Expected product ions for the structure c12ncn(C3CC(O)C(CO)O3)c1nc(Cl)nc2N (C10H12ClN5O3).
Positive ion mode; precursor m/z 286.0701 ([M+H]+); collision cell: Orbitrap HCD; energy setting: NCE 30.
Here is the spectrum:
> 30 %	170.023
5–30 %	99.044	117.054
≤ 5 %	71.049	73.028	134.046
